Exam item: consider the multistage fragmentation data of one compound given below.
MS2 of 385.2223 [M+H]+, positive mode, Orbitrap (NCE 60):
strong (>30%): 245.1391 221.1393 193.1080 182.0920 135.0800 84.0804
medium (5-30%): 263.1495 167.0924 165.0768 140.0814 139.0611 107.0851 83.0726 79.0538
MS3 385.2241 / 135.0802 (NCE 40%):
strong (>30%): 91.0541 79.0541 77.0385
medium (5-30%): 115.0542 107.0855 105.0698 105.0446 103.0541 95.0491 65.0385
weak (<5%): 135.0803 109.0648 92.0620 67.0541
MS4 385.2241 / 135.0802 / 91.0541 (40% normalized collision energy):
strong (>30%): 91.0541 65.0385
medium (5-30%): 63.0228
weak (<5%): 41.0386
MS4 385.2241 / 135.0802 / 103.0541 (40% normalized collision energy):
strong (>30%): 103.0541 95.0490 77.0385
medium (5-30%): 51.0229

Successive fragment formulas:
C21H29N4O3+, minus C12H18N4O2 gives C9H11O+, minus C2H4O gives C7H7+
C21H29N4O3+, minus C12H18N4O2 gives C9H11O+, minus CH4O gives C8H7+
- Which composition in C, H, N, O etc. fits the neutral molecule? C21H28N4O3
- Structure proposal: CCc1ccc(OCC(=O)Nc2cnn(CC)c(=O)c2N2CCCCC2)cc1
- Name: N-[1-ETHYL-6-OXO-5-(PIPERIDIN-1-YL)-1,6-DIHYDROPYRIDAZIN-4-YL]-2-(4-ETHYLPHENOXY)ACETAMIDE
